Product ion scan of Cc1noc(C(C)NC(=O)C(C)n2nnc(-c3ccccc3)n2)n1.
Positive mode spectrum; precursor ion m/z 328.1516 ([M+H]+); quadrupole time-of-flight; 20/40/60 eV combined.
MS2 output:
69.045; 67 | 77.039; 154 | 83.060; 138 | 104.049; 747 | 111.056; 1000 | 113.071; 73 | 119.061; 87 | 138.067; 107 | 145.077; 579 | 146.075; 109 | 154.061; 84 | 163.087; 214 | 174.067; 423 | 182.093; 127 | 188.119; 161 | 189.090; 459 | 214.098; 95 | 216.114; 185 | 272.151; 552 | 300.146; 271
